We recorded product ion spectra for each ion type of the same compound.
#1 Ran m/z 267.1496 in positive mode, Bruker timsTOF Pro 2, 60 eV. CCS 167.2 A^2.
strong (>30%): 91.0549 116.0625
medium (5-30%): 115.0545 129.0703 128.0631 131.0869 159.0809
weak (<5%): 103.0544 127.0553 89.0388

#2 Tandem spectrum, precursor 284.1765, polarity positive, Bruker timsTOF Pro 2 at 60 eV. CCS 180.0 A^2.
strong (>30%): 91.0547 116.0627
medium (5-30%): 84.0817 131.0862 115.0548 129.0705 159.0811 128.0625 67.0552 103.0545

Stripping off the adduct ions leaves 283.1689 from 267.1496 as [M+H-NH3]+; 283.1692 from 284.1765 as [M+H]+.
Chemical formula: C17H21N3O. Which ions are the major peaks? from the [M+H]+ precursor, 131.0862 C10H11+, 116.0627 C9H8+, 115.0548 C9H7+, 91.0547 C7H7+, 84.0817 C5H10N+. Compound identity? 1-[5-(5,6,7,8-tetrahydronaphthalen-2-yl)-1,2,4-oxadiazol-3-yl]cyclopentan-1-amine. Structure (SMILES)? NC1(c2noc(-c3ccc4c(c3)CCCC4)n2)CCCC1.
